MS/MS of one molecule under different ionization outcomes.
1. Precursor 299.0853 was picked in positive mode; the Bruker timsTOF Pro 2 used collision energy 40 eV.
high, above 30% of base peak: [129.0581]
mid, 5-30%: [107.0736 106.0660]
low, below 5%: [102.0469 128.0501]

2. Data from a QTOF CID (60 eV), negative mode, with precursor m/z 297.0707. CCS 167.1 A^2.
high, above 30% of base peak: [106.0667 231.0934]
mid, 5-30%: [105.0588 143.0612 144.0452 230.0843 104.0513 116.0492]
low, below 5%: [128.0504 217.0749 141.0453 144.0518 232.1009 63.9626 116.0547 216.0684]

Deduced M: 298.0780 from 299.0853 as [M+H]+, 298.0780 from 297.0707 as [M-H]-.
State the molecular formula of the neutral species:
C16H14N2O2S
Assigned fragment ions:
from the [M-H]- precursor, 128.0504 C9H6N-; 106.0667 C7H8N-; 105.0588 C7H7N-; 104.0513 C7H6N-
Name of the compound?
N-(4-methylphenyl)isoquinoline-5-sulfonamide
Structure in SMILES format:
Cc1ccc(NS(=O)(=O)c2cccc3cnccc23)cc1
